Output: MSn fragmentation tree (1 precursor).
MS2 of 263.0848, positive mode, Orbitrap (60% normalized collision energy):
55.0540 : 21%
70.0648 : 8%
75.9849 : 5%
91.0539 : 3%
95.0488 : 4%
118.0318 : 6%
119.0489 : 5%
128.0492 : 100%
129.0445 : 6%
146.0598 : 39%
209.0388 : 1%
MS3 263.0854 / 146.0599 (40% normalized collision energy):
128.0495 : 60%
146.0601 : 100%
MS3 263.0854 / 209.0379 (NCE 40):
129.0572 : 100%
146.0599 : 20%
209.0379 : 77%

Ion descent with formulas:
C13H15N2O2S+, minus C4H6 gives C9H9N2O2S+
Adduct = [M+H]+
Formula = C13H14N2O2S
Smiles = O=S(=O)(c1ccc2ccccc2n1)N1CCCC1
